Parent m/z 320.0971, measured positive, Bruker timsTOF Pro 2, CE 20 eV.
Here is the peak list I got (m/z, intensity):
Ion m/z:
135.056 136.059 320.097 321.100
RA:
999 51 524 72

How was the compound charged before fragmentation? [M+H]+
State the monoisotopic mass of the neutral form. 319.0888
So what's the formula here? C16H15ClFN3O
What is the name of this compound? 5-chloro-7-fluoro-2-{4H,5H,6H-pyrrolo[1,2-b]pyrazole-2-carbonyl}-1,2,3,4-tetrahydroisoquinoline
Putative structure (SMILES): O=C(c1cc2n(n1)CCC2)N1CCc2c(Cl)cc(F)cc2C1
